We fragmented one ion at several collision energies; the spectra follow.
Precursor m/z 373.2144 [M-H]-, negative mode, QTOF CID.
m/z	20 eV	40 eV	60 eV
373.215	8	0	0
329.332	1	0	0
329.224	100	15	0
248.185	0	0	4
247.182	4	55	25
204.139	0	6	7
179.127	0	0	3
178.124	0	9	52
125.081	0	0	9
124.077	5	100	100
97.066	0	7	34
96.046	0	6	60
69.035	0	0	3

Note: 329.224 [C20H29N2O2-] is the top peak at low CE, replaced by 124.077 [C7H10NO-] once the energy is high.
- Assigned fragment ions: 329.224 C20H29N2O2-; 247.182 C15H23N2O-; 178.124 C11H16NO-; 124.077 C7H10NO-; 96.046 C5H6NO-
- Which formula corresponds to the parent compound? C21H30N2O4
- Molecular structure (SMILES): O=C(N1CCN(C(=O)C2(C(=O)O)CCC2)CC1)C12CC3CC(CC(C3)C1)C2
- What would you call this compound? 1-[4-(adamantane-1-carbonyl)piperazine-1-carbonyl]cyclobutane-1-carboxylic acid
